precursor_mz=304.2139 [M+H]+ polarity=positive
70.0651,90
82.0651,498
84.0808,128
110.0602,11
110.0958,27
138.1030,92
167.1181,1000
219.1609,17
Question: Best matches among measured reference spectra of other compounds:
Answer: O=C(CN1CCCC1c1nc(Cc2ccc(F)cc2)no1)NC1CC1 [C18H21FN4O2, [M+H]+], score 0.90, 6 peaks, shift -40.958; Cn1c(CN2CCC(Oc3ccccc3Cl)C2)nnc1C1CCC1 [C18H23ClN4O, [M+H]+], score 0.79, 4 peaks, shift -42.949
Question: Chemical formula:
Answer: C16H25N5O
Question: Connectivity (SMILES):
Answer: O=C(CN1CCCC1c1nnc2n1CCCCC2)NC1CC1
Question: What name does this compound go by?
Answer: N-cyclopropyl-2-(2-{5H,6H,7H,8H,9H-[1,2,4]triazolo[4,3-a]azepin-3-yl}pyrrolidin-1-yl)acetamide
Question: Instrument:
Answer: Bruker timsTOF Pro 2
Question: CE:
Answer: 40 eV
Question: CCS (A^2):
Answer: 174.6
